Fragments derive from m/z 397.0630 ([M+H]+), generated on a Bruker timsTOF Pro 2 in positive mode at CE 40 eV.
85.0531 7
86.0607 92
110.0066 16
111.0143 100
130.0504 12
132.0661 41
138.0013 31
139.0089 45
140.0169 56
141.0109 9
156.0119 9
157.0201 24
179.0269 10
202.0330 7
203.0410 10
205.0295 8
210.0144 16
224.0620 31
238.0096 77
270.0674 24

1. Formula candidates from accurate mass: C13H24ClF2O3PS2 (-1.0 ppm), C14H16Cl2F2N4O3 (-2.6 ppm), C17H17ClN2O5S (+2.7 ppm), C13H15F3N4O3S2 (+4.9 ppm), C20H10F6O2 (-7.0 ppm); 232 CHNOPSFCl formulas within 10 ppm
2. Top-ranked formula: C17H17ClN2O5S
3. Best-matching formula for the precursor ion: C17H18ClN2O5S+
4. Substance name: 4-(2-{2-[(4-chlorophenoxy)methyl]-1,3-thiazol-4-yl}acetyl)morpholine-3-carboxylic acid
5. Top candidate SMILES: O=C(O)C1COCCN1C(=O)Cc1csc(COc2ccc(Cl)cc2)n1
